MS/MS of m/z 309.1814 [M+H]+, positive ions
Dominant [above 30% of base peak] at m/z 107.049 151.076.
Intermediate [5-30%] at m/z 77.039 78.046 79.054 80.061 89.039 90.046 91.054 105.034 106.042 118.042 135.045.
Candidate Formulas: C16H24N2O4 (+1.7 ppm), C14H29O5P (-3.7 ppm), C10H25N6O3P (+5.0 ppm), C14H21FN6O (-6.4 ppm), C13H28N2O4S (-9.3 ppm); 22 CHNOPSFCl formulas within 10 ppm
Formula: C16H24N2O4
Smiles: C(=O)(O)CCN1CCN(Cc2ccc(OC)c(OC)c2)CC1
Instrument: Bruker timsTOF Pro 2
Collision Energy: 60 eV
Ccs: 180.0
